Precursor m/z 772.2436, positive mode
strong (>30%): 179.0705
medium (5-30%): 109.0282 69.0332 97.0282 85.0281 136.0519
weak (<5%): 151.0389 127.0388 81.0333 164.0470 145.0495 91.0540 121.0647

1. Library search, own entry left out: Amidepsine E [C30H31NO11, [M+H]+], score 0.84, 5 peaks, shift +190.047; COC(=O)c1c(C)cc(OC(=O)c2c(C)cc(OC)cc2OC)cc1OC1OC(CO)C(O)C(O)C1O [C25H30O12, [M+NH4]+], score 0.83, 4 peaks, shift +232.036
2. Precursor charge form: [M+H]+
3. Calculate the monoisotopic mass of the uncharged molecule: 771.2374
4. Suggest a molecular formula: C37H41NO17
5. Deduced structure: COc1cc(C)c(C(=O)Oc2cc(C)c(C(=O)Oc3cc(C)c(C(=O)NC(C)C(=O)O)c(O)c3)c(OC3OC(CO)C(O)C(O)C3OC(C)=O)c2)c(OC)c1
6. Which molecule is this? Amidepsine H
7. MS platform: Orbitrap ID-X
8. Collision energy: NCE 60
